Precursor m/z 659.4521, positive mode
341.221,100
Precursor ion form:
[2M+Na]+
Formula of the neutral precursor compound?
C19H30N2O2
Peak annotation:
341.221 C19H30N2NaO2+
Instrument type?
Bruker timsTOF Pro 2
Energy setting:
stepped 20/40/60 eV
Collision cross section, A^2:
251.7
